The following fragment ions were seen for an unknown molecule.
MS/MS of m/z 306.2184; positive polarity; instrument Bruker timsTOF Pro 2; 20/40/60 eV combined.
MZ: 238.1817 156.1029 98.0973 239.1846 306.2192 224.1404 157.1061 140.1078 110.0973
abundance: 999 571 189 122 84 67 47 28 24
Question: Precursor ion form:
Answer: [M+H]+
Question: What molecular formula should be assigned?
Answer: C17H27N3O2
Question: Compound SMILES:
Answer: O=C(COC1CCCCC1)N1CCCCC1Cn1cccn1
